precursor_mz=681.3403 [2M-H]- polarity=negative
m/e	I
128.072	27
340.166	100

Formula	C19H23N3O3
Precursor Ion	C38H45N6O6-
Fragments	340.166 C19H22N3O3-; 128.072 C6H10NO2-
Groups	carboxylic acid, amide, benzene ring, pyrrolidine, pyrazole
Name	1-[2-(3,5-dimethyl-1-phenyl-1H-pyrazol-4-yl)acetyl]-3-methylpyrrolidine-3-carboxylic acid
Smiles	c1(-n2nc(C)c(CC(=O)N3CCC(C)(C(=O)O)C3)c2C)ccccc1
Instrument	Bruker timsTOF Pro 2
Collision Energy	40 eV
Ccs	254.8
